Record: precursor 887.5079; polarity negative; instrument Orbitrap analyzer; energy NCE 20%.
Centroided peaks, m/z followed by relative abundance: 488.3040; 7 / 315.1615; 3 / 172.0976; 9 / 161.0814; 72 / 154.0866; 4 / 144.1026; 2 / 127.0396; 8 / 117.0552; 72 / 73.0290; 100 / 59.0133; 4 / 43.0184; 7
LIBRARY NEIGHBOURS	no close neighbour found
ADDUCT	[M+HCOO]-
NEUTRAL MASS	842.5140
FORMULA	C43H74N2O14
DIAGNOSTIC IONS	59.0133 = acetate or sugar cross-ring ion
NAME	Spiramycin
SMILES	COC1C(O)CC(=O)OC(C)CC=CC=CC(OC2CCC(N(C)C)C(C)O2)C(C)CC(CC=O)C1OC1OC(C)C(OC2CC(C)(O)C(O)C(C)O2)C(N(C)C)C1O
